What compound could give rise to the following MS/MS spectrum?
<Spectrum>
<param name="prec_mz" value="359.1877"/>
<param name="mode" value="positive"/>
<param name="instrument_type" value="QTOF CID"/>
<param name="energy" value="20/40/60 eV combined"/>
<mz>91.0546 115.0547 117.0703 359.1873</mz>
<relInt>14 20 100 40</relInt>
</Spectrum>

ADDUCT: [M+H]+
NEUTRAL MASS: 358.1794
PRECURSOR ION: C22H23N4O+
FRAGMENTS: 117.0703 C9H9+, 115.0547 C9H7+, 91.0546 C7H7+
FORMULA: C22H22N4O
SMILES: CC(C)Cc1nc2c3ccccc3n(Cc3ccc(C=C)cc3)c(=O)n2n1
NAME: 6-[(4-ethenylphenyl)methyl]-2-(2-methylpropyl)-5H,6H-[1,2,4]triazolo[1,5-c]quinazolin-5-one
